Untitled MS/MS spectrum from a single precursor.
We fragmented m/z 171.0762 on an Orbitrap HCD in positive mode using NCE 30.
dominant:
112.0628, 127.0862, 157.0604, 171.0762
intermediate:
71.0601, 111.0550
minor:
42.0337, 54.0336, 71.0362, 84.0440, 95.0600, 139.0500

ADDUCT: [M+H]+
FORMULA: C7H10N2O3
SMILES: Cc1nn(C)c(OC)c1C(=O)O
